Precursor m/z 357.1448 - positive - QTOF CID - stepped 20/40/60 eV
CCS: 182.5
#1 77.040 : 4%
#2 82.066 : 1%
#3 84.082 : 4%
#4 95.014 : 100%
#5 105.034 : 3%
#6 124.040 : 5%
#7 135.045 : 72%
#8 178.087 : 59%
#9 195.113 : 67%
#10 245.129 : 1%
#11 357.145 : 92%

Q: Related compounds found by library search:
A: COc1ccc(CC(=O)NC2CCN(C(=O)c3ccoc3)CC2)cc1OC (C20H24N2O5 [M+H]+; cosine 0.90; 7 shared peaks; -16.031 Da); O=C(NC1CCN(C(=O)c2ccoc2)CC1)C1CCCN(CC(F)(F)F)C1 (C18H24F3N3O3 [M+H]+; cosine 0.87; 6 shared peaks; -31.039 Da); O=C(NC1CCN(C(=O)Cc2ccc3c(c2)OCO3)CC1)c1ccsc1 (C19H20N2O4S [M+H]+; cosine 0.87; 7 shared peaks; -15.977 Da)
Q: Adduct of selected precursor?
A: [M+H]+
Q: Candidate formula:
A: C19H20N2O5
Q: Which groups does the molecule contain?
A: amide; benzene ring; piperidine; furan
Q: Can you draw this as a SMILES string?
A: O=C(Cc1ccc2c(c1)OCO2)NC1CCN(C(=O)c2ccoc2)CC1
